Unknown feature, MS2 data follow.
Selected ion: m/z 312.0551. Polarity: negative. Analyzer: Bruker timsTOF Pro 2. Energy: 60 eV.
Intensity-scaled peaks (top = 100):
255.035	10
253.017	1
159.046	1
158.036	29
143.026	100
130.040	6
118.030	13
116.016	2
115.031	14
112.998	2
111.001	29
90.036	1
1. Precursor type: [M-H]-
2. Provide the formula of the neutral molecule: C16H12ClN3O2
3. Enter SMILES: Cc1nnc(-c2ccc(NC(=O)c3ccc(Cl)cc3)cc2)o1
